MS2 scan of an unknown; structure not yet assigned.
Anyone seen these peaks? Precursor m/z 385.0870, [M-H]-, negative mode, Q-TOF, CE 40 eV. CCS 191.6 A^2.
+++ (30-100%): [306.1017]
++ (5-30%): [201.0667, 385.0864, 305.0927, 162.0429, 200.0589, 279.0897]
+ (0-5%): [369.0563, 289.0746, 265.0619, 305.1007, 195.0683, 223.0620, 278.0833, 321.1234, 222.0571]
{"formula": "C19H18N2O5S", "smiles": "COc1ccc(S(=O)(=O)Nc2cccc3c2C(=O)N(C2CC2)C3=O)c(C)c1"}
